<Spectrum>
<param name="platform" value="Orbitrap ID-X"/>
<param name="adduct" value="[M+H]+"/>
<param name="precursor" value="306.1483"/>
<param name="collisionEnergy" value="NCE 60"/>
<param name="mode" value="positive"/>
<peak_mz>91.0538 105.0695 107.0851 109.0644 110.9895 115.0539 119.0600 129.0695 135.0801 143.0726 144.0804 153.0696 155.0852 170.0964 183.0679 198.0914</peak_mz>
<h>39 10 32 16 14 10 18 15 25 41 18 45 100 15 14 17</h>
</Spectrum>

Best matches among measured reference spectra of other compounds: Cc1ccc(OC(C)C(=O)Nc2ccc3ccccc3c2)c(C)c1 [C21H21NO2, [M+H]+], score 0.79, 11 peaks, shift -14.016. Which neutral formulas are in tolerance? C10H17F2N7O2 (-0.5 ppm), C20H19NO2 (-1.8 ppm), C9H21F2N3O6 (+3.9 ppm), C13H24FN3S2 (+4.8 ppm); 14 CHNOPSFCl formulas within 5 ppm. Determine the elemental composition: C20H19NO2. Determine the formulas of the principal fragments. 144.0804 C10H10N+; 143.0726 C10H9N+; 135.0801 C9H11O+; 107.0851 C8H11+; 91.0538 C7H7+. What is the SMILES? Cc1ccc(OC(C)C(=O)Nc2cccc3ccccc23)cc1.
